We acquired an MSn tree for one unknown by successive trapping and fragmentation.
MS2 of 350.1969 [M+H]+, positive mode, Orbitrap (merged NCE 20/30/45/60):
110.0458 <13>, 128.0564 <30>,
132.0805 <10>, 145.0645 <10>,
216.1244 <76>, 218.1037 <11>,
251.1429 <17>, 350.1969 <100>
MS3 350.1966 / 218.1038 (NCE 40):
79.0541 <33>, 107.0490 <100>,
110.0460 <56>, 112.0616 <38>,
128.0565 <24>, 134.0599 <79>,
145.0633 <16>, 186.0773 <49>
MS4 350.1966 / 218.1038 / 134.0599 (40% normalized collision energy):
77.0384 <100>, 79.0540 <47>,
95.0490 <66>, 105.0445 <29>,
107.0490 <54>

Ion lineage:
C20H24N5O+, minus C10H12 gives C10H12N5O+
FORMULA: C20H23N5O
SMILES: CCc1ccc(C2CC(c3ccccc3OC)n3nc(N)nc3N2)cc1
